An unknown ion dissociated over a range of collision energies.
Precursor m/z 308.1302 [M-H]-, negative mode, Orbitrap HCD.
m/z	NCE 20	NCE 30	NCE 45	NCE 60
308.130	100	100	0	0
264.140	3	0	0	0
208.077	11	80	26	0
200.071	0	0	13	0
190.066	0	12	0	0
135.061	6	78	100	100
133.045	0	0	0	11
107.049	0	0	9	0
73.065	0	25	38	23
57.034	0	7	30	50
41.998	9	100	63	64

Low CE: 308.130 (C16H19FNO4-) most intense. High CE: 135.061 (C9H8F-) most intense.
Q: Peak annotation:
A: 200.071 C12H10NO2-; 135.061 C9H8F-; 133.045 C9H6F-; 73.065 C4H9O-; 57.034 C3H5O-; 41.998 CNO-
Q: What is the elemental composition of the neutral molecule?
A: C16H20FNO4
Q: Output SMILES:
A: CC(C)(C)OC(=O)N1CC(C(=O)O)C(c2cccc(F)c2)C1
